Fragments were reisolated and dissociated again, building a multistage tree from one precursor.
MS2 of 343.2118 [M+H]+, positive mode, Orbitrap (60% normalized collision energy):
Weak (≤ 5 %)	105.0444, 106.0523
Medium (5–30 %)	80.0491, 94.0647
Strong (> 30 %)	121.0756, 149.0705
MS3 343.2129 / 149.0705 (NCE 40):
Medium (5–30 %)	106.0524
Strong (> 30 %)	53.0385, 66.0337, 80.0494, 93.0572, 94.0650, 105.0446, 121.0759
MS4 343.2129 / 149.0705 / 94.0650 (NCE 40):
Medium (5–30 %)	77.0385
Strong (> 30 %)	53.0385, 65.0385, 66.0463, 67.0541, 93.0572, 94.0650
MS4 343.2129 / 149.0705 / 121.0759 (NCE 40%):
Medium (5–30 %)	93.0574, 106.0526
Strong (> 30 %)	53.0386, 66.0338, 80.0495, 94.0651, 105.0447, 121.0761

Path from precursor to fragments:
C19H27N4O2+, minus C11H18N2O gives C8H9N2O+, minus C2HNO gives C6H8N+
C19H27N4O2+, minus C11H18N2O gives C8H9N2O+, minus CO gives C7H9N2+
Q: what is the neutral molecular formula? C19H26N4O2
Structure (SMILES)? C1CCCN1C(CNC(=O)c1cnn(C)c1C1CC1)c1ccc(C)o1
